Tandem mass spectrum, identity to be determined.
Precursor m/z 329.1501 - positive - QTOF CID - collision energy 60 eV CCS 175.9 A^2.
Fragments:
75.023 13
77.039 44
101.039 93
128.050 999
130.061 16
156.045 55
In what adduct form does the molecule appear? [M+H]+. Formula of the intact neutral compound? C18H20N2O4. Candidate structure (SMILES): C1CCC(CN(CCC(=O)O)C(=O)c2cncc3ccccc23)O1.
